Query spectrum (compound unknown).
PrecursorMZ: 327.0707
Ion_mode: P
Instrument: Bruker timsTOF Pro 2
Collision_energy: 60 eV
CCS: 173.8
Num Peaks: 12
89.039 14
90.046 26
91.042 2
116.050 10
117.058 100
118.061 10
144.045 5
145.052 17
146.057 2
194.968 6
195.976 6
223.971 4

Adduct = [M+H]+
Formula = C14H19BrN2O2
Name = 5-bromo-2-cyclopropyl-N-(2-hydroxy-3-methylbutyl)pyridine-3-carboxamide
Smiles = CC(C)C(O)CNC(=O)c1cc(Br)cnc1C1CC1
